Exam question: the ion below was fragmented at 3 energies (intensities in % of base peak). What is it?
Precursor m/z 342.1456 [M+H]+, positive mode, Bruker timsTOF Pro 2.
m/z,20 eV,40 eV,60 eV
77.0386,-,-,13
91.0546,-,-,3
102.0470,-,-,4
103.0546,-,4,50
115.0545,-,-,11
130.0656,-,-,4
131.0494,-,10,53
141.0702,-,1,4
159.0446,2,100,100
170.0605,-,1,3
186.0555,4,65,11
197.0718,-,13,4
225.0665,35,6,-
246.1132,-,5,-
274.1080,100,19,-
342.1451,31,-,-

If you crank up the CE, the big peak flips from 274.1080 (C15H16NO4+) to 159.0446 (C10H7O2+).
Q: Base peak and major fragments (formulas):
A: 274.1080 C15H16NO4+, 225.0665 C13H9N2O2+, 197.0718 C12H9N2O+, 186.0555 C11H8NO2+, 159.0446 C10H7O2+, 131.0494 C9H7O+, 115.0545 C9H7+, 103.0546 C8H7+
Q: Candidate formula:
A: C18H19N3O4
Q: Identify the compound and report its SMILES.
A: COCC1(O)CN(C(=O)c2oc3ccccc3c2Cn2cccn2)C1
Q: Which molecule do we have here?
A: 3-(methoxymethyl)-1-{3-[(1H-pyrazol-1-yl)methyl]-1-benzofuran-2-carbonyl}azetidin-3-ol
